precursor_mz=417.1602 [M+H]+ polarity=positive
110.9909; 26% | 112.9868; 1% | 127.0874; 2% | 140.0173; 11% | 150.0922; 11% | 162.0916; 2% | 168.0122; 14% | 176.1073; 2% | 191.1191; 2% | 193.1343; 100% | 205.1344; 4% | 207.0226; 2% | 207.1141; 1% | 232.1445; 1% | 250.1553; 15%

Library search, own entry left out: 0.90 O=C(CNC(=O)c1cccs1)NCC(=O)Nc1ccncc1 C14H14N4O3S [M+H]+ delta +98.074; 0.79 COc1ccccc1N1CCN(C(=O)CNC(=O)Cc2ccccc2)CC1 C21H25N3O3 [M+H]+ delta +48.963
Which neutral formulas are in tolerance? C18H31Cl2FO5 (-0.8 ppm), C18H29N2O5PS (-1.3 ppm), C20H24N4O4S (+2.6 ppm); 172 CHNOPSFCl formulas within 10 ppm
Based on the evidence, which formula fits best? C20H24N4O4S
Annotate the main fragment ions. 250.1553 C13H20N3O2+, 193.1343 C11H17N2O+, 168.0122 C7H6NO2S+, 140.0173 C6H6NOS+, 110.9909 C5H3OS+
What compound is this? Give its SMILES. COc1cccc(N2CCN(C(=O)CNC(=O)CNC(=O)c3cccs3)CC2)c1
What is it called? N-{2-[4-(3-methoxyphenyl)piperazin-1-yl]-2-oxoethyl}-2-[(thiophen-2-yl)formamido]acetamide
Which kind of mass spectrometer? Bruker timsTOF Pro 2
CE: 40 eV
Collision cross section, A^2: 191.3
